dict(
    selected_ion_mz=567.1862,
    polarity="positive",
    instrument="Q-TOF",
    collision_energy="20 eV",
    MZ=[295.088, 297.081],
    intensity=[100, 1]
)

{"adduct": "[2M+Na]+", "formula": "C15H16N2OS", "fragments": "295.088 C15H16N2NaOS+"}
